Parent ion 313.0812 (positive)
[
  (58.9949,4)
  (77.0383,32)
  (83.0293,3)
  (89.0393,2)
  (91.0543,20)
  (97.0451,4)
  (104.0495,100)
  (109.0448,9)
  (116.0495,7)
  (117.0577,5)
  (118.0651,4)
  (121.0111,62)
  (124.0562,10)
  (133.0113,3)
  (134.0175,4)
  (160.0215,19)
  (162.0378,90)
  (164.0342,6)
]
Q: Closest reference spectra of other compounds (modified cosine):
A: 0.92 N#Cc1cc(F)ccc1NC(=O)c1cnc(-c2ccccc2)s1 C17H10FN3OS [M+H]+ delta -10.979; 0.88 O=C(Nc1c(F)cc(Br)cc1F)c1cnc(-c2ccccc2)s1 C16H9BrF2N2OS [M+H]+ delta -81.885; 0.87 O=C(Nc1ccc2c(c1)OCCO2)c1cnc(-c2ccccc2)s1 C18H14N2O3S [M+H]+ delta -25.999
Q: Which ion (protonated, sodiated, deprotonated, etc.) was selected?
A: [M+H]+
Q: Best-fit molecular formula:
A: C17H13FN2OS
Q: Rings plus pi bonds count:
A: 12
Q: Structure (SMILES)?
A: Cc1ccc(F)cc1NC(=O)c1cnc(-c2ccccc2)s1
Q: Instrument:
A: Bruker timsTOF Pro 2
Q: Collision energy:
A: 60 eV
Q: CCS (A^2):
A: 171.7
